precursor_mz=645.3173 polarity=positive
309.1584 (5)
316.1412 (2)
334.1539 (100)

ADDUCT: [2M+Na]+
NEUTRAL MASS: 311.1634
FORMULA: C18H21N3O2
RDBE: 10
INSTRUMENT: Bruker timsTOF Pro 2
COLLISION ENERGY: 20/40/60 eV combined
CCS: 248.0
